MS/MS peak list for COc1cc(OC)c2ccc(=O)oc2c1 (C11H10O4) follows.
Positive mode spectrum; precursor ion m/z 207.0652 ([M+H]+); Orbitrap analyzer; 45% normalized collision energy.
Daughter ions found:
strong (>30%): 192.0416 [C10H8O4+] 164.0466 [C9H8O3+] 121.0647 207.0652 [C11H11O4+] 151.0752 163.0388 [C9H7O3+] 91.0540 148.0517 [C9H8O2+]
medium (5-30%): 163.0752 [C10H11O2+] 149.0232 [C8H5O3+] 139.0753 103.0540 [C8H7+]
